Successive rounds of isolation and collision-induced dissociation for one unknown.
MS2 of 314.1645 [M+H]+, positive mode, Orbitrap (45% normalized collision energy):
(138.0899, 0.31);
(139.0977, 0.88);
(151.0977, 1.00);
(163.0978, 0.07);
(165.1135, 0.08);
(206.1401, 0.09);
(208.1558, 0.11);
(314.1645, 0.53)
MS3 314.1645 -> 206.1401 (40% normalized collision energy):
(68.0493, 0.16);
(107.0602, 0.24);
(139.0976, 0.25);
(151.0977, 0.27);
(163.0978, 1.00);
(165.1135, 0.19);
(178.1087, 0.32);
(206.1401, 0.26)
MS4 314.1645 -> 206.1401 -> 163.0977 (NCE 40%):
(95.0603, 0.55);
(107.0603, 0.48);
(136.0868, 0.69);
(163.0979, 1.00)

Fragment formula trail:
C13H24N5O2S+ -(C3H8O2S)-> C10H16N5+ -(C2H5N)-> C8H11N4+
{"formula": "C13H23N5O2S", "smiles": "CCCS(=O)(=O)N1CCN(c2cc(N(C)C)cnn2)CC1"}
